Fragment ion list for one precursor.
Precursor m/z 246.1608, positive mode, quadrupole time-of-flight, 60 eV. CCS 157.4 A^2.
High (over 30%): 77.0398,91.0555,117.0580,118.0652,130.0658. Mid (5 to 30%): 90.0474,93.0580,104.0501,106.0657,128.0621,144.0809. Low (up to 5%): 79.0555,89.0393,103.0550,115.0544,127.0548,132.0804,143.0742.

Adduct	[M+H]+
Formula	C14H19N3O
Smiles	O=C(NC1CC1)N1CCC(Nc2ccccc2)C1
